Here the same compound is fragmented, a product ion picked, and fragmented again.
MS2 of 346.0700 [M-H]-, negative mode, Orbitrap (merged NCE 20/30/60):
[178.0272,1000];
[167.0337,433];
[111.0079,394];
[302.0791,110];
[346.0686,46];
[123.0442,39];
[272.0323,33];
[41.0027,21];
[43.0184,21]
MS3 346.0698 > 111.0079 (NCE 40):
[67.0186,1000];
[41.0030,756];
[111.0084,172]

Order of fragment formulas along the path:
C15H12F4NO4- -(C10H9F4NO)-> C5H3O3-
- Neutral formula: C15H13F4NO4
- Deduced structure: O=C(O)C1C2CCC(O2)C1C(=O)Nc1ccc(F)c(C(F)(F)F)c1
